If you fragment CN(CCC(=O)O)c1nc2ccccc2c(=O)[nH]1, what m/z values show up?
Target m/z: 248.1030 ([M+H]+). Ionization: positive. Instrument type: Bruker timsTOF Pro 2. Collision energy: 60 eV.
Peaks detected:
+++ above 30% of base peak: 90.034	145.040	77.039	132.045. ++ 5-30%: 117.045	131.061	159.056	119.037	105.034	104.050	92.026. + below 5%: 92.050	116.050	147.055.
Collision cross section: 151.2
